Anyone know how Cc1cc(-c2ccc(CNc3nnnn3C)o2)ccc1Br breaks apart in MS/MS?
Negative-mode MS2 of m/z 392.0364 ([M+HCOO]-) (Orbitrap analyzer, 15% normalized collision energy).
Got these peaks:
- medium: 42.0092, 44.9976
- strong: 346.0308 [C14H13BrN5O-]
